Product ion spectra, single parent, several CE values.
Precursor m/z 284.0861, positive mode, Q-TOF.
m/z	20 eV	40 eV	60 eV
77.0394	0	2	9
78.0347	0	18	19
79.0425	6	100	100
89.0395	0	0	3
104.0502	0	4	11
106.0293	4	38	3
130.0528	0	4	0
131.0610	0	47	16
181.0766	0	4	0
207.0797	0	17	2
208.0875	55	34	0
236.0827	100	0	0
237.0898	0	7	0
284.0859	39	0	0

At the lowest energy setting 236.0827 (C14H10N3O+) is the base peak; at the highest, 79.0425 (C5H5N+) is.
Adduct	[M+H]+
Fragments	236.0827 C14H10N3O+, 208.0875 C13H10N3+, 131.0610 C8H7N2+, 79.0425 C5H5N+, 78.0347 C5H4N+
Formula	C15H13N3OS
Smiles	CSCc1cccc(-c2noc(-c3ccncc3)n2)c1
Name	4-(3-{3-[(methylsulfanyl)methyl]phenyl}-1,2,4-oxadiazol-5-yl)pyridine
